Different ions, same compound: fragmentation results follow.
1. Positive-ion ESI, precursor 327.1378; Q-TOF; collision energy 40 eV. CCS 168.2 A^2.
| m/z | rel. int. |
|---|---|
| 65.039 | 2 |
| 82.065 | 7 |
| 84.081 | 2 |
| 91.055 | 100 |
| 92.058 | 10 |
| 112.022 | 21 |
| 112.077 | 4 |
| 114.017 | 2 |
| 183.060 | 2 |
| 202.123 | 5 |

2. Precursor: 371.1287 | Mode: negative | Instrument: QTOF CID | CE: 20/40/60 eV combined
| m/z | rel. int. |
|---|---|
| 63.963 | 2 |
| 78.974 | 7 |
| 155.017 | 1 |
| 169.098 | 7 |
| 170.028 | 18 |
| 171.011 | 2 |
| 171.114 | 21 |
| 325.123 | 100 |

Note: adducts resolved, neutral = 326.1305 from 327.1378 as [M+H]+, 326.1305 from 371.1287 as [M+HCOO]-.
Which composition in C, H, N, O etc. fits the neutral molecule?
C15H22N2O4S
Exercise: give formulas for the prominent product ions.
from the [M+HCOO]- precursor, 325.123 C15H21N2O4S-; 171.114 C8H15N2O2-; 170.028 C7H8NO2S-; 169.098 C8H13N2O2-; 78.974 HNO2S-
Which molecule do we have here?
N-(2-hydroxyethyl)-1-phenylmethanesulfonylpiperidine-4-carboxamide
Candidate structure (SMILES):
O=C(NCCO)C1CCN(S(=O)(=O)Cc2ccccc2)CC1
